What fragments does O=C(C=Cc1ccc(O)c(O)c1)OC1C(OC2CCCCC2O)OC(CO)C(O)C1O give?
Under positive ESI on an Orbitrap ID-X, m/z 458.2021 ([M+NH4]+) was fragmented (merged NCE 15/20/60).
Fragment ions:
HIGH [above 30% of base peak]: 325.092 / 163.039 | MID [5-30%]: 145.029 / 135.044 / 69.033 | LOW [below 5%]: 117.033 / 307.082 / 89.038
